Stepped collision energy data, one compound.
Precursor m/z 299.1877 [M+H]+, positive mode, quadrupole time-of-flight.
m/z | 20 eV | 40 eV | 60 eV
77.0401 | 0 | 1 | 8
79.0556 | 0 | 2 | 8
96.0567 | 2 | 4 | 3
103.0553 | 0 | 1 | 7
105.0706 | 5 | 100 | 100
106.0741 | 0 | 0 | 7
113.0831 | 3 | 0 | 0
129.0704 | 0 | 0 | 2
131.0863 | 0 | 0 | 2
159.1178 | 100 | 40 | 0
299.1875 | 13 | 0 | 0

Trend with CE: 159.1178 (C12H15+) dominant early, 105.0706 (C8H9+) dominant late.
Q: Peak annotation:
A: 159.1178 C12H15+; 105.0706 C8H9+
Q: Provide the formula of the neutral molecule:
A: C17H22N4O
Q: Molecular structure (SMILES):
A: Cc1cccc(C2(C(=O)NC(C)c3nc[nH]n3)CCCC2)c1
